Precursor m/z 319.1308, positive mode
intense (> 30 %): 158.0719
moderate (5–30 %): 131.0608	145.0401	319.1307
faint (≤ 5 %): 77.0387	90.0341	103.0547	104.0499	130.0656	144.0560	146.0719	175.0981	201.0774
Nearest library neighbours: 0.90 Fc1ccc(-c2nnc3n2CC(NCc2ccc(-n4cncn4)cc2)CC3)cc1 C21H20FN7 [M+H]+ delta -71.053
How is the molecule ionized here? [M+H]+
Identify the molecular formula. C17H14N6O
Can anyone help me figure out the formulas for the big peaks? 175.0981 C9H11N4+; 158.0719 C9H8N3+; 145.0401 C8H5N2O+; 77.0387 C6H5+
Diagnostic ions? 77.0387 = phenyl
What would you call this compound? N-{[6-(1H-pyrazol-1-yl)pyridin-3-yl]methyl}-1H-indazole-3-carboxamide
Translate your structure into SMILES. c1(CNC(=O)c2n[nH]c3ccccc23)ccc(-n2cccn2)nc1
Instrument: Bruker timsTOF Pro 2
Collision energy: 20/40/60 eV combined
Collision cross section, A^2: 178.8
